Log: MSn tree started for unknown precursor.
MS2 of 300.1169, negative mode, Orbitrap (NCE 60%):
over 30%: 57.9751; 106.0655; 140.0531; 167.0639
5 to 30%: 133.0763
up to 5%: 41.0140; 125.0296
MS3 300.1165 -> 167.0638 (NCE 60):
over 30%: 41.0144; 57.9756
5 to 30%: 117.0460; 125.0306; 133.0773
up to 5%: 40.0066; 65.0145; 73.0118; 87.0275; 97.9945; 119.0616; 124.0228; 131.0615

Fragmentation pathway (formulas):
C16H18N3OS- -(C8H7NO)-> C8H11N2S-
Adduct	[M-H]-
Formula	C16H19N3OS
Smiles	c1(C)ccc(NC(=O)Nc2nc3c(s2)CC(C)CC3)cc1
